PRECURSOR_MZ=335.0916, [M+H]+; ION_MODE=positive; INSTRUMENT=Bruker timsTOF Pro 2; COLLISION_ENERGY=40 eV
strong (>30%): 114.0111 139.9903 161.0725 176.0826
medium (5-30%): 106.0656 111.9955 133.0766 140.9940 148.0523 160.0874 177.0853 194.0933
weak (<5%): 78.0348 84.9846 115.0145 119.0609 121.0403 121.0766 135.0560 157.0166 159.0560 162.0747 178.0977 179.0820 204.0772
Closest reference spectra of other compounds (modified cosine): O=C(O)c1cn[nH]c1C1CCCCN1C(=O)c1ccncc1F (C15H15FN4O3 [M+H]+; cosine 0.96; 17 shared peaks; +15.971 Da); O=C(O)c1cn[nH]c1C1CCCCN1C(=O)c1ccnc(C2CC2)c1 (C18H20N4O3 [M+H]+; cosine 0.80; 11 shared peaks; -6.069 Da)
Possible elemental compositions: C15H15ClN4O3 (+3.2 ppm), C9H17ClF2N4O5 (-3.7 ppm), C10H20FO9P (+4.3 ppm); 100 CHNOPSFCl formulas within 10 ppm
What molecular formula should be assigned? C15H15ClN4O3
Which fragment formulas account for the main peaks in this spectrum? 176.0826 C9H10N3O+, 139.9903 C6H3ClNO+, 133.0766 C8H9N2+, 114.0111 C5H5ClN+, 111.9955 C5H3ClN+
Detected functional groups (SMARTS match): carboxylic acid; amide; pyridine; piperidine; pyrazole; aryl chloride
Suggested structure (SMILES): O=C(O)c1cn[nH]c1C1CCCCN1C(=O)c1ccncc1Cl
